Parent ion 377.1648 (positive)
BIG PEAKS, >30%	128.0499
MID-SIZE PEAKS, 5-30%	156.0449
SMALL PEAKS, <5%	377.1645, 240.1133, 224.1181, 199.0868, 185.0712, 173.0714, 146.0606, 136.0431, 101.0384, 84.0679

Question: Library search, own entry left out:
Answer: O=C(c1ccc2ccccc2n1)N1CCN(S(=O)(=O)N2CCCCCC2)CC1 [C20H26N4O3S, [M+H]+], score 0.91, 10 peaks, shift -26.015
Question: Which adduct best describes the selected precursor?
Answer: [M+H]+
Question: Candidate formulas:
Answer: C18H24N4O3S (+1.6 ppm), C23H21FN2O2 (-3.1 ppm), C18H29FO3S2 (+8.8 ppm); 98 CHNOPSFCl formulas within 10 ppm
Question: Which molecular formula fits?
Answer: C18H24N4O3S
Question: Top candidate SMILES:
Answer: CCN(CC)S(=O)(=O)N1CCN(C(=O)c2ccc3ccccc3n2)CC1
Question: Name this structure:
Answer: N,N-diethyl-4-(quinoline-2-carbonyl)piperazine-1-sulfonamide
Question: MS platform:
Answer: Bruker timsTOF Pro 2
Question: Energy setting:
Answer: 40 eV
Question: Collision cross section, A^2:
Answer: 181.9
